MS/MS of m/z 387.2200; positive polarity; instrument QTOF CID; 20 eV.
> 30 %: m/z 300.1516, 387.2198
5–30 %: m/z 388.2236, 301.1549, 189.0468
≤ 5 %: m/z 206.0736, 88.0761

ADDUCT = [M+H]+
CANDIDATE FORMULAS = C12H29F2N8O2P (+2.1 ppm), C21H27FN4O2 (+2.4 ppm), C17H35FO6S (-2.9 ppm), C16H34O10 (-6.4 ppm), C18H28F6N2 (-7.6 ppm); 68 CHNOPSFCl formulas within 10 ppm
FORMULA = C21H27FN4O2
SMILES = N(CC1(N2CCOCC2)CCCCC1)C(=O)c1cncn1-c1ccc(F)cc1
